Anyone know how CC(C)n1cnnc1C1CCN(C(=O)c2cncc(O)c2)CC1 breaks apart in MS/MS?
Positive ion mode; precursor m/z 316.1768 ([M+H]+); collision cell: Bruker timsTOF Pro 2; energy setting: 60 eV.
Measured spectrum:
{"data": [[76.0191, 6, "C5H2N+"], [82.0658, 3, "C5H8N+"], [94.0294, 100, "C5H4NO+"], [122.0245, 16, "C6H4NO2+"], [124.0398, 3, "C6H6NO2+"], [136.0879, 4, "C7H10N3+"], [151.0986, 8, "C7H11N4+"], [153.1143, 9, "C7H13N4+"]]}
Ion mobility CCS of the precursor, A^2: 176.0
